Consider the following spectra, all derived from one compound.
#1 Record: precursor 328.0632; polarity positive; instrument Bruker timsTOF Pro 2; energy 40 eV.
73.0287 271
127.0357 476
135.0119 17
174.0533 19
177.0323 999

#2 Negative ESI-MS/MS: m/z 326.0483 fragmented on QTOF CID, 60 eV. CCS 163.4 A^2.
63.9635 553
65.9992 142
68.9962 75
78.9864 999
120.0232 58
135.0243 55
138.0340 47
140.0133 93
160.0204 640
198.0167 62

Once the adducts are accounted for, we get 327.0559 from 328.0632 as [M+H]+, 327.0556 from 326.0483 as [M-H]-.
{"formula": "C12H13F4NO3S", "fragments": "from the [M+H]+ precursor, 177.0323 C8H5F4+", "smiles": "CS(=O)(=O)CCC(=O)NC(c1ccc(F)cc1)C(F)(F)F"}
